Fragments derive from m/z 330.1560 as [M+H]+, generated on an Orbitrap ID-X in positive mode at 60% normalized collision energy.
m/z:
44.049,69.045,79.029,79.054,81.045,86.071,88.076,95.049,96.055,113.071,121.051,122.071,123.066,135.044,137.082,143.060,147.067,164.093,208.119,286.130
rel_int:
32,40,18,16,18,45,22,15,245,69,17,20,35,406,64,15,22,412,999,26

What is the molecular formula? C16H19N5O3
Calculated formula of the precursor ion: C16H20N5O3+
Assign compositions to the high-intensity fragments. 208.119 C9H14N5O+, 164.093 C7H10N5+, 135.044 C8H7O2+, 123.066 C5H7N4+, 44.049 C2H6N+
Diagnostic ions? 135.044 = methylenedioxybenzyl or methoxybenzoyl
From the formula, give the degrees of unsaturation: 10
Predicted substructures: benzene ring; morpholine; pyrimidine
Suggested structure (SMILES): Nc1nc(N2CCOCC2)nc(N)c1Cc1ccc2c(c1)OCO2
